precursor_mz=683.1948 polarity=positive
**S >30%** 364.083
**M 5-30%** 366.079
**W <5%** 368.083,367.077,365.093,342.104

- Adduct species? [2M+H]+
- Provide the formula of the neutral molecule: C18H16ClN3O2
- Which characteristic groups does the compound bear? amide; benzene ring; indole; aryl chloride
- Candidate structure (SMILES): CCC(=O)Nc1ccc(Cl)c(NC(=O)c2cccc3cc[nH]c23)c1
- Title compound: N-(2-chloro-5-propanamidophenyl)-1H-indole-7-carboxamide
- Instrument: Bruker timsTOF Pro 2
- Which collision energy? stepped 20/40/60 eV
- CCS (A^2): 286.2
